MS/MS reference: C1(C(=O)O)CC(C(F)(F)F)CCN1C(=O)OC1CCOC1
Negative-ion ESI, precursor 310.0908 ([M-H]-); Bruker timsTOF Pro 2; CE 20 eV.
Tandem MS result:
# mass/charge	rel_int	assignment
222.038	100.0	C8H7F3NO3-
150.053	13.9	C6H7F3N-
196.059	6.6	C7H9F3NO2-
202.032	3.0	C8H6F2NO3-
194.043	2.4	C7H7F3NO2-
310.090	2.3	C12H15F3NO5-
Collision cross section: 186.2
